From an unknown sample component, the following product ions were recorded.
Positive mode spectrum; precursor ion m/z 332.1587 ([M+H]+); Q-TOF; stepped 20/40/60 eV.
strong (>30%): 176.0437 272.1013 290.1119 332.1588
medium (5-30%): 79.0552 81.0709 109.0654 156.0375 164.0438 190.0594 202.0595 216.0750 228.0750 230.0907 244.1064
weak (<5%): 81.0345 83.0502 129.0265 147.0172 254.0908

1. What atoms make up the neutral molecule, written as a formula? C15H20F3N3O2
2. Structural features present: ester, piperidine, pyrimidine, trifluoromethyl
3. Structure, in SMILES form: CC(C)OC(=O)CC1CCCN(c2nccc(C(F)(F)F)n2)C1
